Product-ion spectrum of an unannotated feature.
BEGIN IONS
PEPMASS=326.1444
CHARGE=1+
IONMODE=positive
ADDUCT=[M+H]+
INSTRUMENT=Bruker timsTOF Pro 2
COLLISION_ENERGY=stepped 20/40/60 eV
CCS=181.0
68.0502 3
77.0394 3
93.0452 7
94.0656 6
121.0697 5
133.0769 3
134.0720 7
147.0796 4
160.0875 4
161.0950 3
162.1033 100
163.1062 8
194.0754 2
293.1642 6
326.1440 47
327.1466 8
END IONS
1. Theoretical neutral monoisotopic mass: 325.1361
2. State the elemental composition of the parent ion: C17H20N5S+
3. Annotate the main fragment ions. 162.1033 C9H12N3+; 134.0720 C7H8N3+; 93.0452 C5H5N2+
4. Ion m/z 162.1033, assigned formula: C9H12N3+
5. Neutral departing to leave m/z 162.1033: C8H8N2S
6. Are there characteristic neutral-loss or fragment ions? 77.0394 = phenyl
7. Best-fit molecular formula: C17H19N5S
8. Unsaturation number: 11
9. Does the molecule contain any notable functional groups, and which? thioether, benzene ring, imidazole
10. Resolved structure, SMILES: Cc1ccc2[nH]c(SCc3nnc(C4CC4)n3C3CC3)nc2c1
11. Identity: 2-{[(4,5-dicyclopropyl-4H-1,2,4-triazol-3-yl)methyl]sulfanyl}-5-methyl-1H-1,3-benzodiazole
